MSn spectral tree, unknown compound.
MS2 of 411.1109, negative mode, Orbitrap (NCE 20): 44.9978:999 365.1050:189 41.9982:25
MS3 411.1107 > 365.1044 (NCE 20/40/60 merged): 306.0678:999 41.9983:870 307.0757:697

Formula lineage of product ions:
C22H20ClN2O4- -(CH2O2)-> C21H18ClN2O2-
Question: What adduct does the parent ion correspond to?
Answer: [M+HCOO]-
Question: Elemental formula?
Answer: C21H19ClN2O2
Question: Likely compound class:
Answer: Diphenylmethanes
Question: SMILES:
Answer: COc1ccc(Cc2ccc(NC(N)=O)cc2)cc1-c1cccc(Cl)c1
